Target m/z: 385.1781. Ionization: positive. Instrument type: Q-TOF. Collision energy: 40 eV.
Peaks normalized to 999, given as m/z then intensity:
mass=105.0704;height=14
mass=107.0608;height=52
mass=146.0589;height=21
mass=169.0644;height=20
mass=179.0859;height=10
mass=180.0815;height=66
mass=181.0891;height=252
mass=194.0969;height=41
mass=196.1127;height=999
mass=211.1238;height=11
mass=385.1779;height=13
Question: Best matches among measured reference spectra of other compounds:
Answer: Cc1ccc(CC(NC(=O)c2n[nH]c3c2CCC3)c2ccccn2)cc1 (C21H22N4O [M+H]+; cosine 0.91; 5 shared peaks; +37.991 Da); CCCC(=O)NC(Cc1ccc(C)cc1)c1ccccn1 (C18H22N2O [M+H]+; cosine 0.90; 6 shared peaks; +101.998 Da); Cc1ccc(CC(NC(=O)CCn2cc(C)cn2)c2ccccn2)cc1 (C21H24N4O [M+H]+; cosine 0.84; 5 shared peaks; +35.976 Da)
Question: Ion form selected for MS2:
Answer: [M+H]+
Question: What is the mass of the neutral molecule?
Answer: 384.1699
Question: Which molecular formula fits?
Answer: C22H20N6O
Question: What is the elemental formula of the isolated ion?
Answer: C22H21N6O+
Question: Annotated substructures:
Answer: amide, benzene ring, pyridine, imidazole
Question: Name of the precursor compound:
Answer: 6-(1H-imidazol-1-yl)-N-[2-(4-methylphenyl)-1-(pyridin-2-yl)ethyl]pyridazine-3-carboxamide
Question: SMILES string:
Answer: c1cc(C)ccc1CC(NC(=O)c1ccc(-n2ccnc2)nn1)c1ccccn1
